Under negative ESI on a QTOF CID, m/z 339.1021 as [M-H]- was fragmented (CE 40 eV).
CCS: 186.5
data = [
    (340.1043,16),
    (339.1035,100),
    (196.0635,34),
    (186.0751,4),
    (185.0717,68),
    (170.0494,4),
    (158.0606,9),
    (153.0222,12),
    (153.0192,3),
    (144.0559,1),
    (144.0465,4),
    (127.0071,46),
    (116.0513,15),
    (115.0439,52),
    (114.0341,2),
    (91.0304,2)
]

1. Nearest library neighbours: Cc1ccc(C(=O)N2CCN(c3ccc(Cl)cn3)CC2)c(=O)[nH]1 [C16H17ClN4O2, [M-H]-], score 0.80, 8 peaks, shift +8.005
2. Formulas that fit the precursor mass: C10H19Cl2FN8 (0.0 ppm), C18H17ClN4O (+0.8 ppm), C15H17FN2O6 (+6.8 ppm); 86 CHNOPSFCl formulas within 10 ppm
3. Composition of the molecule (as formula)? C18H17ClN4O
4. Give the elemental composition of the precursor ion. C18H16ClN4O-
5. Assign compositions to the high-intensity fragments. 185.0717 C11H9N2O-, 127.0071 C5H4ClN2-, 115.0439 C8H5N-
6. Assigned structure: O=C(c1ccc2cc[nH]c2c1)N1CCN(c2ccncc2Cl)CC1
7. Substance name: 6-[4-(3-chloropyridin-4-yl)piperazine-1-carbonyl]-1H-indole
